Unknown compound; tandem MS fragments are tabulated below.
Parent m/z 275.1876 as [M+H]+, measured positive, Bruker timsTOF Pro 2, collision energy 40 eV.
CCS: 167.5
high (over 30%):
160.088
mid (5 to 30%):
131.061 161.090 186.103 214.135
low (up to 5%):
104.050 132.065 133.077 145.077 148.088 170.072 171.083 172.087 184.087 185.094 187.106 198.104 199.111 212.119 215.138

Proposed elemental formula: C15H22N4O. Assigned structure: c1(C)nc(C)cc(N2CCC(NCCO)CC2)c1C#N. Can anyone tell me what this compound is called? 4-{4-[(2-hydroxyethyl)amino]piperidin-1-yl}-2,6-dimethylpyridine-3-carbonitrile.
